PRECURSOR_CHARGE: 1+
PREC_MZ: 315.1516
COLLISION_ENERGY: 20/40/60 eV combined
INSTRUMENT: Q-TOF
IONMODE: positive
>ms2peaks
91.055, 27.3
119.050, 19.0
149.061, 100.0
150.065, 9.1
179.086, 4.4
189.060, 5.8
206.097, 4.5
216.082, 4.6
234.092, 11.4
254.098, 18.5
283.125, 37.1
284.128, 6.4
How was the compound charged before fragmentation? [M+H]+. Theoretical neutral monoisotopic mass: 314.1431. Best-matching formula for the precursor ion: C18H20FN2O2+. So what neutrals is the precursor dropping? CH4O (methanol) to 283.125. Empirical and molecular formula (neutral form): C18H19FN2O2. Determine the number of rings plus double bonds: 10. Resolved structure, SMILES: COCc1ccccc1C(=O)Nc1ccc2c(c1F)CCNC2.
